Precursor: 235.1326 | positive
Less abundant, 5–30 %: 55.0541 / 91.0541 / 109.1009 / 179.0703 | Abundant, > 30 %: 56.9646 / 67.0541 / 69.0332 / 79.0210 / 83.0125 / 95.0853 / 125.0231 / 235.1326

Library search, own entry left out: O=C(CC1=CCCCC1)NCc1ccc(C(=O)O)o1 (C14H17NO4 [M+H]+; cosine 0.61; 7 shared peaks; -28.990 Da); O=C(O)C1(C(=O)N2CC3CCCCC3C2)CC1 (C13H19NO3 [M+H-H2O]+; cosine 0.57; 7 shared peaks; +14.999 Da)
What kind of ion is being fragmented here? [M+H-2H2O]+
Which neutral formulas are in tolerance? C12H24F2O2S (-0.2 ppm), C8H15FN10 (-0.2 ppm), C14H22O5 (-1.0 ppm), C7H22N6O3S (-3.5 ppm), C7H19FN6O4 (+4.7 ppm); 10 CHNOPSFCl formulas within 5 ppm
Which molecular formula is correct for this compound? C14H22O5
Name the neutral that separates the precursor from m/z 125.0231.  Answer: C8H14
What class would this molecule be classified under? Pyrans / Pyranones and derivatives
Structure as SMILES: Cc1c(O)cc(CC(O)C(C)C(O)C(C)C)oc1=O
Instrument: Orbitrap ID-X
CE: NCE 20/30/60 merged
